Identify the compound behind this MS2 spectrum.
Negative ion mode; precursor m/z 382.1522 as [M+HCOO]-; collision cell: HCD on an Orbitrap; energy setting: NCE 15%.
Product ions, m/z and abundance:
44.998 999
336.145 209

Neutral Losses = CH2O2 (formic acid from the adduct) to 336.145
Formula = C18H19N5O2
Name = 4-[5-(4-tert-butylphenoxy)-1H-tetraazol-1-yl]benzamide
Smiles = CC(C)(C)c1ccc(Oc2nnnn2-c2ccc(C(N)=O)cc2)cc1
